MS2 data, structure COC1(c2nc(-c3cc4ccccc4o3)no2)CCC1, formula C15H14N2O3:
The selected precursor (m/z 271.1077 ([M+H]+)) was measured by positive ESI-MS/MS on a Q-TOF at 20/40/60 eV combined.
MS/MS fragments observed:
strong (>30%): 85.064 144.044 186.092 214.085 271.110
medium (5-30%): 116.047 153.021 156.051 168.054 211.087 243.104
Collision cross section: 154.9
